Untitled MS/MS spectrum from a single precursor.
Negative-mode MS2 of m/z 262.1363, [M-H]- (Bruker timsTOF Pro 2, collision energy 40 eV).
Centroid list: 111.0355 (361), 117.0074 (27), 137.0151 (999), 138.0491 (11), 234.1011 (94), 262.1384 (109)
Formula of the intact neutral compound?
C14H18FN3O
What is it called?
3-cyclobutyl-N-(5-fluoropyridin-3-yl)pyrrolidine-1-carboxamide
Q: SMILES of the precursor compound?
O=C(Nc1cncc(F)c1)N1CCC(C2CCC2)C1
